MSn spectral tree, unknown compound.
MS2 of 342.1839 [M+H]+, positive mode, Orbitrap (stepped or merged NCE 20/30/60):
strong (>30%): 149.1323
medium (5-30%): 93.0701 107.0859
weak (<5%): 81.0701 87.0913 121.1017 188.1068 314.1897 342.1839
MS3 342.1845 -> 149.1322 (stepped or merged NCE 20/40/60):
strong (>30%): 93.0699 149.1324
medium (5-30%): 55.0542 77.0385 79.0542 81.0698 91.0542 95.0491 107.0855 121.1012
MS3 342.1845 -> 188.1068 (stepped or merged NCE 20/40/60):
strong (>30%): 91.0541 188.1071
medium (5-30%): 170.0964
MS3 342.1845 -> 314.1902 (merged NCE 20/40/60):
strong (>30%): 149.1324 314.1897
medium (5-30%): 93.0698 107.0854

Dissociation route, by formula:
C16H28N3O3S+ -(C5H11N3O3S)-> C11H17+
C16H28N3O3S+ -(C4H14N2O2S)-> C12H14NO+
C16H28N3O3S+ -(CO)-> C15H28N3O2S+
{"formula": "C16H27N3O3S", "smiles": "CC12CC3CC(C1)CC(C(=O)N1CCN(S(N)(=O)=O)CC1)(C3)C2"}
